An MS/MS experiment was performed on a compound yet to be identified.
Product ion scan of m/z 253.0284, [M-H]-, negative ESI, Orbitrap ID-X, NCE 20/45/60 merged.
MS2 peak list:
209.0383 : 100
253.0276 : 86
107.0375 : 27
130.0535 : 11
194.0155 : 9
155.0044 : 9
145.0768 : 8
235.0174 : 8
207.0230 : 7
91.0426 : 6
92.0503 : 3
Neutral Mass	254.0361
Fragments	235.0174 C10H7N2O3S-, 209.0383 C9H9N2O2S-, 207.0230 C9H7N2O2S-, 194.0155 C8H6N2O2S-, 155.0044 C6H5NO2S-, 145.0768 C9H9N2-, 130.0535 C8H6N2-, 91.0426 C6H5N-
Neutral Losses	H2O (water) to 235.0174; CO2 (carbon dioxide) to 209.0383; CH2O2 (formic acid (or H2O + CO)) to 207.0230
Formula	C10H10N2O4S
Rdbe	7
Groups	carboxylic acid; aniline nitrogen; sulfonamide; benzene ring
Smiles	O=C(O)CCC1=NS(=O)(=O)c2ccccc2N1
